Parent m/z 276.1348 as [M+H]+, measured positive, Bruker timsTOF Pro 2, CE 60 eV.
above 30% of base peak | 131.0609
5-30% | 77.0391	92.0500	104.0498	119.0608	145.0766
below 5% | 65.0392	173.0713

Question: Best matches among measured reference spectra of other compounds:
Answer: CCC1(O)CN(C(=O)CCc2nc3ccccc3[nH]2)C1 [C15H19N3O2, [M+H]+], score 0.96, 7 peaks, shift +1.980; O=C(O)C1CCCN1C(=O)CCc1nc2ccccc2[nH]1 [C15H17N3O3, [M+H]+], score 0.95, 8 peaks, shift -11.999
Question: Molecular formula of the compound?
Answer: C14H17N3O3
Question: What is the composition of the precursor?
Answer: C14H18N3O3+
Question: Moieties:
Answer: carboxylic acid; amide; benzene ring; imidazole
Question: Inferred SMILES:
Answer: OC(=O)C(C)N(C)C(=O)CCc1nc2ccccc2[nH]1
